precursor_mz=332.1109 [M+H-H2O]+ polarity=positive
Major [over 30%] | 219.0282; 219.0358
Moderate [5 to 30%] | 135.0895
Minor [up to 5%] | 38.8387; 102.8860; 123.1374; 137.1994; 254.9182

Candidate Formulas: C18H20FNO3S (-1.7 ppm), C15H21F2NO4S (-5.0 ppm), C8H24ClN7O2S2 (+5.9 ppm); 84 CHNOPSFCl formulas within 10 ppm
Formula: C18H20FNO3S
Smiles: c1cc(F)ccc1-c1cc(C(=O)NCC2(O)CCOCC2)sc1C
Instrument: Bruker timsTOF Pro 2
Collision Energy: 40 eV
